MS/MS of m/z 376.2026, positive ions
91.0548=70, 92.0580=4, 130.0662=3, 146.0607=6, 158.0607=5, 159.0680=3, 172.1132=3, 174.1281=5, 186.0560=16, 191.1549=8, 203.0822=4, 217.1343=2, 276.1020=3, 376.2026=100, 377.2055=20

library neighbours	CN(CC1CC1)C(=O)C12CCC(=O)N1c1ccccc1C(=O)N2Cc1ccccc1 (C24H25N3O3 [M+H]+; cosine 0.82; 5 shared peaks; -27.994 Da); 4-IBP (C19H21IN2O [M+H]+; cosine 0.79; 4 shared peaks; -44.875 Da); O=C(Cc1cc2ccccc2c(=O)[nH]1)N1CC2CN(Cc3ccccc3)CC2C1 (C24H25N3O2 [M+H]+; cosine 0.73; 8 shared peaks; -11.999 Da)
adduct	[M+H]+
candidate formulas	C23H25N3O2 (+1.7 ppm), C18H26ClN7 (+4.0 ppm), C14H28F3N3O5 (-7.4 ppm), C13H28F3N5O2S (+10.0 ppm); 61 CHNOPSFCl formulas within 10 ppm
formula	C23H25N3O2
diagnostic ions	91.0548 = benzyl/tropylium
smiles	O=C(Cn1ccc(=O)c2ccccc21)NC1CCN(Cc2ccccc2)CC1
instrument	Bruker timsTOF Pro 2
collision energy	20/40/60 eV combined
ccs	186.7
